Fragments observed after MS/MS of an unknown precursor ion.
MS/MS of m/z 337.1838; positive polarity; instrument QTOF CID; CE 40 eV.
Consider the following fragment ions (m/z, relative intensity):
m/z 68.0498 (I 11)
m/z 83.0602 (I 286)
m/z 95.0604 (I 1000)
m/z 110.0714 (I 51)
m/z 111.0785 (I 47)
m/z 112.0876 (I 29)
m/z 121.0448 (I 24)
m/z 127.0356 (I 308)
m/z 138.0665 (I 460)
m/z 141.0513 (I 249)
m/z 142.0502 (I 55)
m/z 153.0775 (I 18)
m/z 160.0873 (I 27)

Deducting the [M+H]+ adduct from the precursor gives 337.1838 - 1.0073 = 336.1765 Da.
34 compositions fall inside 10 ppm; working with C17H22F2N4O (+1.1 ppm; RDBE 8).
Proposed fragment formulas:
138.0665 C6H8N3O+, loss of C11H15F2N
127.0356 C7H5F2+, loss of C10H18N4O
110.0714 C5H8N3+, loss of C12H15F2NO
95.0604 C5H7N2+, loss of C12H16F2N2O
83.0602 C4H7N2+, loss of C13H16F2N2O
Identity: 1-[1-(2,4-difluorophenyl)-2,2-dimethylpropyl]-3-[(1-methyl-1H-pyrazol-4-yl)methyl]urea, C17H22F2N4O, structure Cn1cc(CNC(=O)NC(c2ccc(F)cc2F)C(C)(C)C)cn1.
